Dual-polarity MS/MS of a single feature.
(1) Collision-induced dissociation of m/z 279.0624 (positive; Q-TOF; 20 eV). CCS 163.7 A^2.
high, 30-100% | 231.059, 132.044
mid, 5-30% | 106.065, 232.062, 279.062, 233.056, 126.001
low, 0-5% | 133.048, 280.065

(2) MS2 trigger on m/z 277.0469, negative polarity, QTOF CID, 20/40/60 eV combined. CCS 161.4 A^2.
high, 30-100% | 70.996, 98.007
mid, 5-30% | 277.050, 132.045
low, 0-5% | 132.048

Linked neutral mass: 278.0551 from 279.0624 as [M+H]+, 278.0542 from 277.0469 as [M-H]-
What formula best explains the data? C13H14N2OS2
Assign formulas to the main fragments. from the [M+H]+ precursor, 231.059 C12H11N2OS+; 132.044 C8H6NO+; 126.001 C5H4NOS+; 106.065 C7H8N+
In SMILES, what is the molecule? CSCc1ccccc1NC(=O)c1scnc1C
